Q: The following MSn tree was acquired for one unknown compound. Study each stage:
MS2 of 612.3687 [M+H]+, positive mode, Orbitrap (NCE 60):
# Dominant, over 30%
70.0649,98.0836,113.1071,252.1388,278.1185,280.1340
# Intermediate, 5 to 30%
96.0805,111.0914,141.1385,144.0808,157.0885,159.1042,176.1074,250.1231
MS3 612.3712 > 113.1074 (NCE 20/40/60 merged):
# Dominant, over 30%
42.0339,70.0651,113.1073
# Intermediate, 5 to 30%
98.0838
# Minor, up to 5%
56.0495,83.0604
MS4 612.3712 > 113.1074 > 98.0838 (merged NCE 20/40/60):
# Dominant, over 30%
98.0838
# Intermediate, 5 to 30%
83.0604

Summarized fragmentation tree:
C37H47FN5O2+ -(C31H34FN3O2)-> C6H13N2+ -(CH3)-> C5H10N2+
1. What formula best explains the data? C37H46FN5O2
2. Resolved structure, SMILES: Cc1c(C)n(CCCN2CCN(C)CC2)c2ccc(Oc3cccc(C(=O)N4CCN(CCc5ccc(F)cc5)CC4)c3)cc12
